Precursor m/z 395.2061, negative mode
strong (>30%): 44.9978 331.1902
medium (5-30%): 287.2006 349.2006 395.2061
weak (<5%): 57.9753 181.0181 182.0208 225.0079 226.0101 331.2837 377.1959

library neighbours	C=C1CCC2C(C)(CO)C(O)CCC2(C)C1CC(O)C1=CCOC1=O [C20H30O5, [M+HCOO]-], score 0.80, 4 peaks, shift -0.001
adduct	[M+HCOO]-
neutral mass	350.2093
candidate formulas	C21H31FOS (-0.2 ppm), C18H29F3O3 (+2.9 ppm), C20H30O5 (-4.1 ppm), C16H26F4N4 (-4.2 ppm), C14H28F2N6S (+4.2 ppm); 13 CHNOPSFCl formulas within 5 ppm
formula	C20H30O5
fragments	349.2006 C20H29O5-, 331.1902 C20H27O4-, 287.2006 C19H27O2-, 44.9978 CHO2-
class	Lactones / Gamma butyrolactones
smiles	C1CC(O)C(C)(CO)C2CCC(=C)C(CC=C3C(=O)OCC3O)C12C
name	Andrographolide
main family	Acanthaceae
instrument	Orbitrap ID-X
collision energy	NCE 15
